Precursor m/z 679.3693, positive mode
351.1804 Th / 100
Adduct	[2M+Na]+
Formula	C18H24N4O2
Instrument	Bruker timsTOF Pro 2
Collision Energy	40 eV
Ccs	265.7
